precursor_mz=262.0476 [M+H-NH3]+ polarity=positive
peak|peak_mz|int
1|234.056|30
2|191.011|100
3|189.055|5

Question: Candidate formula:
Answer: C11H10F4N2O2
Question: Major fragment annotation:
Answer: 191.011 C8H3F4O+
Question: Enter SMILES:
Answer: CC(NC(=O)c1cc(F)cc(C(F)(F)F)c1)C(N)=O
Question: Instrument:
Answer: Bruker timsTOF Pro 2
Question: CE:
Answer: 20 eV
Question: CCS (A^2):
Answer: 151.9
